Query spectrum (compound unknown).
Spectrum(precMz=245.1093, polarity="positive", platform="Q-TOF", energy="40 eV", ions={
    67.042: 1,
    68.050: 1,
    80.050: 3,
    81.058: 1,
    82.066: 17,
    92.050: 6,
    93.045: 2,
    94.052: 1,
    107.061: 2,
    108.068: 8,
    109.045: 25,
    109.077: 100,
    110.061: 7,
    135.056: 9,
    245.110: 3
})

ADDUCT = [M+H]+
FORMULA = C14H13FN2O
GROUPS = amide; benzene ring; pyridine; aryl fluoride
SMILES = Cc1ncccc1NC(=O)Cc1ccc(F)cc1
